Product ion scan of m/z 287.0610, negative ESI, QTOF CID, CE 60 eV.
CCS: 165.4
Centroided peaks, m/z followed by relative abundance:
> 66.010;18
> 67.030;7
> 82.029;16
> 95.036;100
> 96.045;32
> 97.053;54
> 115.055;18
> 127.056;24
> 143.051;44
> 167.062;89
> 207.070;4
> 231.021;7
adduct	[M-H]-
formula	C13H12N4O2S
smiles	Cn1ncnc1NS(=O)(=O)c1ccc2ccccc2c1
